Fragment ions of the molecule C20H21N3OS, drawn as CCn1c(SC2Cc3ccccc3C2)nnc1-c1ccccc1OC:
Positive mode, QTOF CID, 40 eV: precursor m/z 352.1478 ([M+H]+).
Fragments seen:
- strong [> 30 %]: 236.086 208.055
- medium [5–30 %]: 193.031 134.061 117.070 220.054 238.083
- weak [≤ 5 %]: 221.062 210.051 204.060 133.053 115.054
CCS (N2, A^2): 185.2
